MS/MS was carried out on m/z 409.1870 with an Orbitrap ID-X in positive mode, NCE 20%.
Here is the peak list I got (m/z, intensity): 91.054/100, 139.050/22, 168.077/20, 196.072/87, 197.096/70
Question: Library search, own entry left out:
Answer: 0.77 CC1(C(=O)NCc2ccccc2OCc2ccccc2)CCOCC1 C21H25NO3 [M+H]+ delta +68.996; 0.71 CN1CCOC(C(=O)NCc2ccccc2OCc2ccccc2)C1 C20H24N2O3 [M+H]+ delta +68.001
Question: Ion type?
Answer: [M+H]+
Question: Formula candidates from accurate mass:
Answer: C22H24N4O4 (-0.1 ppm), C20H32ClF2O2P (+0.2 ppm), C12H25FN10O3S (-4.6 ppm); 62 CHNOPSFCl formulas within 5 ppm
Question: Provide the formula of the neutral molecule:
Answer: C22H24N4O4
Question: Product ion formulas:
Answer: 197.096 C14H13O+; 196.072 C8H10N3O3+; 168.077 C7H10N3O2+; 139.050 C6H7N2O2+; 91.054 C7H7+
Question: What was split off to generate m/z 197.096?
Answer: C8H12N4O3
Question: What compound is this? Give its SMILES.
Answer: COc1nn(C)cc1C(=O)NCC(=O)NCc1ccc(OCc2ccccc2)cc1
